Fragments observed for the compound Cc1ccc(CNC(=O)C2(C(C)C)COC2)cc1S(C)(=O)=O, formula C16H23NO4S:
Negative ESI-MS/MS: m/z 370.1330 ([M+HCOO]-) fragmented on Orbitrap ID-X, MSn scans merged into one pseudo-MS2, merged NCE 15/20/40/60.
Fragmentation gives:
41.9983[18], 44.9978[41], 63.9623[2], 78.9857[6], 82.0660[5], 83.0500[17], 112.0767[13], 142.0872[27], 324.1271[100]
